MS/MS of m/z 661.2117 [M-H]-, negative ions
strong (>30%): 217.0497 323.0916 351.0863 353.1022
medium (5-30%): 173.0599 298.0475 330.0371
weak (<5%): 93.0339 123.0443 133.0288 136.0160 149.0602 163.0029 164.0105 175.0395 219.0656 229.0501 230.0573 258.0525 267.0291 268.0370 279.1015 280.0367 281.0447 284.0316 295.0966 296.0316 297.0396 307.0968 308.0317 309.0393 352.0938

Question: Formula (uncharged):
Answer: C32H38O15
Question: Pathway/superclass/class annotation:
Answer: Shikimates and Phenylpropanoids; Flavonoids
Question: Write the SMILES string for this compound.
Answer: Oc1cc(OC2OC(CO)C(O)C(O)C2O)c(CC=C(C)C)c2oc(-c3ccc(O)cc3)c(OC3OC(C)C(O)C(O)C3O)c(=O)c12
Question: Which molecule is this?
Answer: Epimedoside A
Question: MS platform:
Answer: Orbitrap ID-X
Question: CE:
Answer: 60% (normalized)
